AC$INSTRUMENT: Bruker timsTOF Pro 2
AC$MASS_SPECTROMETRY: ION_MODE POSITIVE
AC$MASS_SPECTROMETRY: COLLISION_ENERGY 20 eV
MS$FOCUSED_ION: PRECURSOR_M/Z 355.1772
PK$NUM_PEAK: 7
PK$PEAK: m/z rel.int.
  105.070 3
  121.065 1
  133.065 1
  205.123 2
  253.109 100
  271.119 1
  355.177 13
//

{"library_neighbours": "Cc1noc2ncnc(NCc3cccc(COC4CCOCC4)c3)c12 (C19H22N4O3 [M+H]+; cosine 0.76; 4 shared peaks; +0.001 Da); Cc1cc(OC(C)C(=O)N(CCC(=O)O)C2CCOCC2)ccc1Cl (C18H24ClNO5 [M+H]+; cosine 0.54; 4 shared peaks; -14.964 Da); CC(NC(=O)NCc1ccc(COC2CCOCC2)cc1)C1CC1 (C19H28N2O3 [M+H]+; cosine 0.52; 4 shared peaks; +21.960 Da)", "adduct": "[M+H]+", "formula": "C19H22N4O3", "precursor_ion": "C19H23N4O3+", "fragments": "253.109 C14H13N4O+", "smiles": "Cc1noc2ncnc(NCc3ccc(COC4CCOCC4)cc3)c12"}
